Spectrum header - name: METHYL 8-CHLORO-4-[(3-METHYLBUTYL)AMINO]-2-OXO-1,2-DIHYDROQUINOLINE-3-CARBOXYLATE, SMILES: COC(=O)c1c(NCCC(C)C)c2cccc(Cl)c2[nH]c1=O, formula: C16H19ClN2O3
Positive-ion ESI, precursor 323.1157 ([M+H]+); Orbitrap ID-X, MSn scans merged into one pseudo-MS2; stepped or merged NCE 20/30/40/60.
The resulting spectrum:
strong (>30%): 219.0320 231.0320 273.0790 291.0895
medium (5-30%): 166.0525 196.0630 239.0218 249.0425 257.0475 258.0553 323.1146
weak (<5%): 165.0447 168.0681 174.0105 184.0631 207.0319 213.0214 221.0113 221.0476 247.0269
